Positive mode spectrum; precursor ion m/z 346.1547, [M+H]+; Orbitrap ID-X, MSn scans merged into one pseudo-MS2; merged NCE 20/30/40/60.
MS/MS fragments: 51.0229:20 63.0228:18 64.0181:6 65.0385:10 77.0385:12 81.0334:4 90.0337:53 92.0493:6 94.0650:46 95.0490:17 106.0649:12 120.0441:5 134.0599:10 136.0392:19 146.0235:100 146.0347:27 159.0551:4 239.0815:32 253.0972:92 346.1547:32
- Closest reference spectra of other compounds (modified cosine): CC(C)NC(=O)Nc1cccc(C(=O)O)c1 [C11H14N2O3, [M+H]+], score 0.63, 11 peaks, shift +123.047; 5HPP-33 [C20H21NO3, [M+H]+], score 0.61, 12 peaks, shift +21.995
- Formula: C21H19N3O2
- Structurally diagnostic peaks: 77.0385 = phenyl
- Can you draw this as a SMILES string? CN(C(=O)c1cccc(NC(=O)Nc2ccccc2)c1)c1ccccc1
